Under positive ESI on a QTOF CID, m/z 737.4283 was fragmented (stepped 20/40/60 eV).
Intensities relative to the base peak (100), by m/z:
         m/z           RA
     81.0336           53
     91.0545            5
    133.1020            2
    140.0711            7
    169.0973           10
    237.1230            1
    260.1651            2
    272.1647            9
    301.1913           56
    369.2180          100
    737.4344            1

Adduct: [2M+H]+
Formula: C22H28N2O3
Fragments: 369.2180 C22H29N2O3+, 301.1913 C18H25N2O2+, 81.0336 C5H5O+
Diagnostic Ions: 91.0545 = benzyl/tropylium
Rdbe: 10
Smiles: c1ccccc1CC(CC)N(CC)C(=O)C1CC(=O)N(Cc2ccco2)C1
